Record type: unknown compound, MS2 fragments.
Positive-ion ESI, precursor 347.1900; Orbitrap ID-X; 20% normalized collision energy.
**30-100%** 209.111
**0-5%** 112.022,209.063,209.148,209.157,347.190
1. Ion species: [M+H]+
2. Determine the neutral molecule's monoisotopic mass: 346.1827
3. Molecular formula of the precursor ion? C18H27N4OS+
4. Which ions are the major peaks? 209.111 C11H17N2S+
5. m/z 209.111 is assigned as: C11H17N2S+
6. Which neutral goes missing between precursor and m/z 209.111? C7H10N2O
7. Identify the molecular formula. C18H26N4OS
8. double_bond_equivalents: 8
9. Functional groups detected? tertiary amine, piperidine, thiazole, pyrimidine
10. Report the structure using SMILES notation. Cc1nc(C)c(C)c(OCC2CCN(Cc3csc(C)n3)CC2)n1
